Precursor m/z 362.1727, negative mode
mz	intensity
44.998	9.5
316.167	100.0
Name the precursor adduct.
[M+HCOO]-
Which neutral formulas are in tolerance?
C12H26F3N3OS (-1.2 ppm), C17H23N3O3 (+1.8 ppm), C15H25F2N3S (+2.4 ppm), C14H27ClF3NO (+3.7 ppm); 12 CHNOPSFCl formulas within 5 ppm
Anyone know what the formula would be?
C17H23N3O3
Exercise: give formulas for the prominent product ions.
316.167 C17H22N3O3-
Which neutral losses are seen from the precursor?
CH2O2 (formic acid from the adduct) to 316.167
Q: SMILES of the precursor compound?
O=C(NCc1cccc(O)c1)NC1CCN(C(=O)C2CC2)CC1
Which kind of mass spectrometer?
Orbitrap ID-X
Which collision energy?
20% (normalized)
